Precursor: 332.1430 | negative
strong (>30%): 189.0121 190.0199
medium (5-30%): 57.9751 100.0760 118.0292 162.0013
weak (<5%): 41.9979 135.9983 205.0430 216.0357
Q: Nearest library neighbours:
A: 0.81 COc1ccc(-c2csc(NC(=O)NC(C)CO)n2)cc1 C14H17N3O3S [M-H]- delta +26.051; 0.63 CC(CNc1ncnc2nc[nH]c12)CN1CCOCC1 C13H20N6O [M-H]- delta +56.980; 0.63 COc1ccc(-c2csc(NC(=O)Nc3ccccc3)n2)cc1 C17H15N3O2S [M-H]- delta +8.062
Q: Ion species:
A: [M-H]-
Q: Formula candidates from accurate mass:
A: C15H25FNO4P (-0.7 ppm), C10H26ClFN5O2P (+1.8 ppm), C17H23N3O2S (-2.5 ppm); 26 CHNOPSFCl formulas within 5 ppm
Q: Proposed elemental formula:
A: C17H23N3O2S
Q: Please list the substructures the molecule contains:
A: amide; methoxy; thioether; benzene ring; imidazole
Q: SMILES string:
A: O=C(NCCSc1ncc(-c2ccc(OC)cc2)[nH]1)C(C)(C)C
Q: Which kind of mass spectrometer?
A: Orbitrap ID-X
Q: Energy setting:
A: 60% (normalized)
